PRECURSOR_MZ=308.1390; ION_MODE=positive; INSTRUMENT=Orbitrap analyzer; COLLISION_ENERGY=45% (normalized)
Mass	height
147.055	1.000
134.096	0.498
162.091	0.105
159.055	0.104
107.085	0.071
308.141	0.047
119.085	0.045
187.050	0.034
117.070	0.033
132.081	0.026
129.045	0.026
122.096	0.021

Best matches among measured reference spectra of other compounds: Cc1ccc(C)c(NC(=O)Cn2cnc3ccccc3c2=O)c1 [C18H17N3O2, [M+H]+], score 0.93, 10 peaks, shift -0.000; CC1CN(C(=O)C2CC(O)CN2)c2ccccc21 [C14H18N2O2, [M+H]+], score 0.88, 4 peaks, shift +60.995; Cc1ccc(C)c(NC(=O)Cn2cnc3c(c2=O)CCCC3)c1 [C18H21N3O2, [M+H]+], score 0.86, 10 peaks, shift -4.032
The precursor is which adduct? [M+H]+
What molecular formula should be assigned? C18H17N3O2
Which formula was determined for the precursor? C18H18N3O2+
Structure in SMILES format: Cc1cc(C)cc(NC(=O)Cn2cnc3ccccc3c2=O)c1
